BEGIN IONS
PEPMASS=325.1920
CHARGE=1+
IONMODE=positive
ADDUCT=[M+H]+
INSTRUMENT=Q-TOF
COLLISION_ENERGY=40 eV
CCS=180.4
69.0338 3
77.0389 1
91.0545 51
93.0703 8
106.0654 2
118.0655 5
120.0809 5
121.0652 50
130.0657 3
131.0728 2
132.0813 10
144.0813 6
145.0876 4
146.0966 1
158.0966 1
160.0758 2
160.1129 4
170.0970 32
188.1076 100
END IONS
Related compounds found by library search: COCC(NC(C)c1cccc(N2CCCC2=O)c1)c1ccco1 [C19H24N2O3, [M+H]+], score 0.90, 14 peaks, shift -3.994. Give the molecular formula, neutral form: C20H24N2O2. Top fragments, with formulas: 188.1076 C12H14NO+, 170.0970 C12H12N+, 132.0813 C9H10N+, 121.0652 C8H9O+, 91.0545 C7H7+. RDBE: 10. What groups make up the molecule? lactam; methoxy; secondary amine; benzene ring. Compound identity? 1-[3-(1-{[(2-methoxyphenyl)methyl]amino}ethyl)phenyl]pyrrolidin-2-one. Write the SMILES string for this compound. c1cccc(CNC(C)c2cccc(N3CCCC3=O)c2)c1OC.
